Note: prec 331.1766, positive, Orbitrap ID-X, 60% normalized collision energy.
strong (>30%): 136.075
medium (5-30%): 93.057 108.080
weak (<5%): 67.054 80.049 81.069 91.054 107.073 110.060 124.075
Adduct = [M+H]+
Neutral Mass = 330.1692
Precursor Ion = C17H23N4O3+
Fragments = 136.075 C8H10NO+, 124.075 C7H10NO+, 108.080 C7H10N+, 93.057 C6H7N+
Formula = C17H22N4O3
Rdbe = 9
Groups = amide, pyridine, pyrazole
Smiles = Cc1cc(C)c(CNC(=O)c2n[nH]c3c2CC(C)OC3C)c(=O)[nH]1
